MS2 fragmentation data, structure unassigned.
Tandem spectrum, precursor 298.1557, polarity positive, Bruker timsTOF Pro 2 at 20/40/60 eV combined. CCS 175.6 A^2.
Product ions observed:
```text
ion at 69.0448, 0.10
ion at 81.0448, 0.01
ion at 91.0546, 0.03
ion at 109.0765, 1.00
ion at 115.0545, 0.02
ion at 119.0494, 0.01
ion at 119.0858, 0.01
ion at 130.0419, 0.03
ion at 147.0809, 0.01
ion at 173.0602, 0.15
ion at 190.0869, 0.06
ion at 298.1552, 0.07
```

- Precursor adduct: [M+H]+
- Formula: C17H19N3O2
- Structure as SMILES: CCc1ccc2occ(C(=O)NC(C)(C)c3ncc[nH]3)c2c1
